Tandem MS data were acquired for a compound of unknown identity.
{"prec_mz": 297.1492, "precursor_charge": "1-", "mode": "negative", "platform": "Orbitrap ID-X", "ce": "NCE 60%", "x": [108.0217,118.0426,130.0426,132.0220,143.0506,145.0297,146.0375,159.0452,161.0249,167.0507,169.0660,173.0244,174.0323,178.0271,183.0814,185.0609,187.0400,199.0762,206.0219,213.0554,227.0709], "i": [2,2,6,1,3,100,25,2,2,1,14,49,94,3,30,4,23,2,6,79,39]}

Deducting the [M-H]- adduct from the precursor gives 297.1492 + 1.0073 = 298.1565 Da.
At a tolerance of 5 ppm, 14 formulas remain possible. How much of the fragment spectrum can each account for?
C9H20F2N6O3 -0.1 ppm, 57%
C17H24F2S -0.7 ppm, 58%
C19H22O3 -1.4 ppm, 98%
C14H23ClN4O +1.5 ppm, 53%
C10H24FN4O3P -1.8 ppm, 60%
C19H22O3 was retained as the molecular formula: -1.4 ppm, RDBE 9, best fragment agreement.
Going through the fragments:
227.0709 C14H11O3-, loss of C5H10
213.0554 C13H9O3-, loss of C6H12
174.0323 C10H6O3-, loss of C9H15
173.0244 C10H5O3-, loss of C9H16
145.0297 C9H5O2-, loss of C10H16O
It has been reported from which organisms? Atalantia buxifolia, Boronia lanceolata, Boronia inornata
What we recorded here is 8-geranylumbelliferone, with formula C19H22O3 and SMILES CC(C)=CCCC(C)=CCc1c(O)ccc2ccc(=O)oc12.
